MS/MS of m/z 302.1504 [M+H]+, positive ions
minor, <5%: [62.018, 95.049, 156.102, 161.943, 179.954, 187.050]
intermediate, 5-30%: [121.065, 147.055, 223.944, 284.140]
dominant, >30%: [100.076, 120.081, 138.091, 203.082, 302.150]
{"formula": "C16H19N3O3", "fragments": "284.140 C16H18N3O2+; 203.082 C11H11N2O2+; 147.055 C8H7N2O+; 138.091 C8H12NO+; 121.065 C8H9O+; 120.081 C8H10N+; 100.076 C5H10NO+; 95.049 C6H7O+", "neutral_losses": "H2O (water) to 284.140", "name": "Febrifugine", "smiles": "O=C(CC1NCCCC1O)Cn1cnc2ccccc2c1=O", "instrument": "Orbitrap ID-X", "collision_energy": "NCE 20"}
